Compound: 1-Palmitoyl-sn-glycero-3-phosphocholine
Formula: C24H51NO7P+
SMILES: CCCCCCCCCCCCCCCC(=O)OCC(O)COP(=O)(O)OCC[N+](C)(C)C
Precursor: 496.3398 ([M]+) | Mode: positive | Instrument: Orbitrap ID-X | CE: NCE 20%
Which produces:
m/z=86.0963, I=2
m/z=104.1068, I=100
m/z=184.0734, I=94
m/z=478.3285, I=13
m/z=496.3391, I=82
